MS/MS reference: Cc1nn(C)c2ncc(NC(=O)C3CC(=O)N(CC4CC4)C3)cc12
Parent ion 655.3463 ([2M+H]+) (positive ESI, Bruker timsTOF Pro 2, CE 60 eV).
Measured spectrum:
{"ms2": [[112.041, 9, "C5H6NO2+"], [163.098, 17, "C8H11N4+"], [203.095, 10], [217.109, 69, "C11H13N4O+"], [245.104, 53, "C12H13N4O2+"], [246.098, 9], [257.103, 76, "C13H13N4O2+"], [274.131, 100, "C13H16N5O2+"], [286.131, 25, "C14H16N5O2+"], [328.176, 91, "C17H22N5O2+"]]}
Ion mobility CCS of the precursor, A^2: 263.9
